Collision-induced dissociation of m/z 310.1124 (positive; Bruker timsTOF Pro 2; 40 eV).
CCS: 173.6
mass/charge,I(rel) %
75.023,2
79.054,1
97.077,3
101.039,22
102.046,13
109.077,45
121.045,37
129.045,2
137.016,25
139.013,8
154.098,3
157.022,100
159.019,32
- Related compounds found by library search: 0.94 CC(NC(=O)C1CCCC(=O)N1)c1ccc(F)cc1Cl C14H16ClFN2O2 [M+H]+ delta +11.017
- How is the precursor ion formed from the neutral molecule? [M+H]+
- Possible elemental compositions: C11H18F2N3O3P (-0.8 ppm), C15H17ClFN3O (+2.3 ppm), C14H17FN3O2P (+2.9 ppm), C9H18F3NO7 (+5.1 ppm), C10H20ClN5O2S (+8.1 ppm); 40 CHNOPSFCl formulas within 10 ppm
- Formula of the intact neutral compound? C15H17ClFN3O
- What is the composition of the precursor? C15H18ClFN3O+
- Which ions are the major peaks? 157.022 C8H7ClF+, 154.098 C7H12N3O+, 121.045 C8H6F+, 109.077 C6H9N2+, 101.039 C8H5+
- Which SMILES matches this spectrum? Cc1cc(C)n(CC(=O)NC(C)c2ccc(F)cc2Cl)n1
- Molecule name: N-[(1R)-1-(2-chloro-4-fluorophenyl)ethyl]-2-(3,5-dimethyl-1H-pyrazol-1-yl)acetamide
